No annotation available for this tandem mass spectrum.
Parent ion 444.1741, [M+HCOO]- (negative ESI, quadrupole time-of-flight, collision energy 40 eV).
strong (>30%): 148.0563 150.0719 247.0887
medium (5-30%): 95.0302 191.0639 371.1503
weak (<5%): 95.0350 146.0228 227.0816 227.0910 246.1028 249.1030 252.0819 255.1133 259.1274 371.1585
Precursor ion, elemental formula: C23H24F2N3O4-
Assign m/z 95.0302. C6H4F-
From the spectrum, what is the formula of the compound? C22H23F2N3O2
Moieties: amide, urea, benzene ring, piperidine, aryl fluoride
Molecular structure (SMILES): O=C(NC1CCN(C(=O)c2ccccc2F)CC1)NC1CC1c1cccc(F)c1
